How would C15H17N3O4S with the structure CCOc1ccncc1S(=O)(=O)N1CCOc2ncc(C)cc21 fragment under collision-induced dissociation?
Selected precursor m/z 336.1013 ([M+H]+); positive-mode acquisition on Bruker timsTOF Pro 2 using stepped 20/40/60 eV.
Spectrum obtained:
>30%: 336.1015 [C15H18N3O4S+], 150.0790 [C8H10N2O+], 123.0682 [C7H9NO+], 109.0526 [C6H7NO+], 149.0713 [C8H9N2O+]
5-30%: 80.0499 [C5H6N+], 94.0655 [C6H8N+], 122.0605 [C7H8NO+]
